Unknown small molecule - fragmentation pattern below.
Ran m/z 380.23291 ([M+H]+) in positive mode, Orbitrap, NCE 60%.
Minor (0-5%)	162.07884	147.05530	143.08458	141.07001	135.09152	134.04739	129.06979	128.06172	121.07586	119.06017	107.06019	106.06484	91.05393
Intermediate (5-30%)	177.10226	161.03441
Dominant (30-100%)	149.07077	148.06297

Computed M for [M+H]+: 380.23291 - 1.0073 = 379.2256
Considering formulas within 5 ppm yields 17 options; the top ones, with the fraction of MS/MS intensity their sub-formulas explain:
C13H27F2N9O2 +0.1 ppm, 31%
C23H29N3O2 -0.9 ppm, 99%
C14H31FN7O2P -1.2 ppm, 31%
C16H26FN9O +3.2 ppm, 96%
C20H30FN3O3 -3.9 ppm, 99%
Candidate C23H29N3O2 preferred (-0.9 ppm, RDBE 11); candidates such as C20H30FN3O3 achieve the same coverage only with more heteroatom kinds.
Key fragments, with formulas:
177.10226 C10H13N2O+, loss of C13H17NO
149.07077 C8H9N2O+, loss of C15H21NO
148.06297 C8H8N2O+, loss of C15H22NO
147.05530 C8H7N2O+, loss of C15H23NO
121.07586 C7H9N2+, loss of C16H21NO2
91.05393 C7H7+, loss of C16H23N3O2; benzyl/tropylium
Annotation: CCN(C)c1ccccc1NC(=O)N1CC2(CCOCC2)C1c1ccccc1, C23H29N3O2
